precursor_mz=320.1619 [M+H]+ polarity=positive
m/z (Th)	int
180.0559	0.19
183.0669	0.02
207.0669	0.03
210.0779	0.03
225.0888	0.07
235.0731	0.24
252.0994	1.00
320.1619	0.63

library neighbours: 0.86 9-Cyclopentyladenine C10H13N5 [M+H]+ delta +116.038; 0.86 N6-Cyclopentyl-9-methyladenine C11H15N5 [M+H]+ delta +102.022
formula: C17H17N7
fragments: 252.0994 C12H10N7+, 235.0731 C12H7N6+
groups: pyridine, pyrazole, pyrimidine
smiles: Nc1ncnc2c1c(-c1cnc3[nH]ccc3c1)nn2C1CCCC1
instrument: Orbitrap ID-X
collision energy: NCE 20/45/60 merged
